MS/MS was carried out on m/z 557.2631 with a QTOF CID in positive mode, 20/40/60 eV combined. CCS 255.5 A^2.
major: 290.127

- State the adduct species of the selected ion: [2M+Na]+
- Best-fit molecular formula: C16H17N3O
- Product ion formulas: 290.127 C16H17N3NaO+
- how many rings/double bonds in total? 10
